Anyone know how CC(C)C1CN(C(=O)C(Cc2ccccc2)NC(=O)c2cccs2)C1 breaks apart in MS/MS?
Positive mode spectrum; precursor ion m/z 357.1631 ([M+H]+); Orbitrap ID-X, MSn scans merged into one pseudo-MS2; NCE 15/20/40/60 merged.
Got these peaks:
ProductMz	rel. int. (%)
41.039	3
55.054	18
82.995	3
83.085	5
100.112	100
110.990	76
230.064	22
258.058	10
